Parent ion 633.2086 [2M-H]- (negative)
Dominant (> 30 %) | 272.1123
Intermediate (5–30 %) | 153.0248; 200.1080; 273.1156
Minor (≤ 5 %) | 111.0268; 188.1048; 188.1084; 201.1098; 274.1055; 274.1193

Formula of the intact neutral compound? C17H19NO3S
Top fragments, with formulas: 272.1123 C16H18NOS-, 200.1080 C13H14NO-
Resolved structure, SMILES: Cc1ccc(C(NC(=O)CCc2cccs2)C(=O)O)cc1C
MS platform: Bruker timsTOF Pro 2
Collision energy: 40 eV
Collision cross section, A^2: 251.9
